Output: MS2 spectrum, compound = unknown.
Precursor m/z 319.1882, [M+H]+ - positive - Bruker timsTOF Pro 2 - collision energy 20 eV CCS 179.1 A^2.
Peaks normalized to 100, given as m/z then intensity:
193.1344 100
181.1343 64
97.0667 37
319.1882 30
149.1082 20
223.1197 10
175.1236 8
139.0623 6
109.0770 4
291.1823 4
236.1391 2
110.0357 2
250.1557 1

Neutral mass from [M+H]+: 319.1882 - 1.0073 = 318.1809 Da.
Of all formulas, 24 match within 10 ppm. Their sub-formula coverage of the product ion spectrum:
C15H22N6O2 +1.6 ppm, 86%
C12H23FN6O3 -2.0 ppm, 78%
C10H23ClN10 +4.3 ppm, 83%
C13H21F3N6 +9.3 ppm, 79%
The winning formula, C15H22N6O2, shows a +1.6 ppm deviation and RDBE 8.
Fragment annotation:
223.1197 C10H15N4O2+, loss of C5H8N2
193.1344 C11H17N2O+, loss of C4H6N4O
181.1343 C10H17N2O+, loss of C5H6N4O
149.1082 C9H13N2+, loss of C6H10N4O2
97.0667 C6H9O+, loss of C9H14N6O
Solution: N-{[(2R,3S)-2-(1-ethyl-1H-pyrazol-4-yl)oxan-3-yl]methyl}-1-methyl-1H-1,2,3-triazole-5-carboxamide (C15H22N6O2), SMILES CCn1cc(C2OCCCC2CNC(=O)c2cnnn2C)cn1.
